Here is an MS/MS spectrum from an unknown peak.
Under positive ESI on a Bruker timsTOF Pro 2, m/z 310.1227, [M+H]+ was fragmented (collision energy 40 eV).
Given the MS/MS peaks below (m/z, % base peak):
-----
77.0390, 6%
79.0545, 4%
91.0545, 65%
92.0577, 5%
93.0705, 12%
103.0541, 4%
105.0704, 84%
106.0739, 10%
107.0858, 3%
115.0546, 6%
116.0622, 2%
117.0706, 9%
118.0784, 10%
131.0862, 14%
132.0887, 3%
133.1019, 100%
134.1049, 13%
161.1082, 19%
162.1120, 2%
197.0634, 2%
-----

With [M+H]+ as the ion type, we get M = 310.1227 - 1.0073 = 309.1154.
Mass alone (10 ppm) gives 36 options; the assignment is C14H19N3O3S, error +2.3 ppm, RDBE 7.
Peak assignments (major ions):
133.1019 C10H13+, loss of C4H7N3O3S
131.0862 C10H11+, loss of C4H9N3O3S
118.0784 C9H10+, loss of C5H10N3O3S
117.0706 C9H9+, loss of C5H11N3O3S
115.0546 C9H7+, loss of C5H13N3O3S
Output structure Cc1noc(CNS(=O)(=O)c2ccc(C(C)(C)C)cc2)n1, formula C14H19N3O3S.
